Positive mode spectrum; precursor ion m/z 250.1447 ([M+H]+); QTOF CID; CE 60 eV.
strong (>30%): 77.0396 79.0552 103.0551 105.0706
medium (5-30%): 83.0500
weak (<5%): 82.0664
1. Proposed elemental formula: C14H19NO3
2. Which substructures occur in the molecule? amide, alcohol, benzene ring
3. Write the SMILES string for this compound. Cc1cccc(CC(=O)NCC2(O)CCOC2)c1
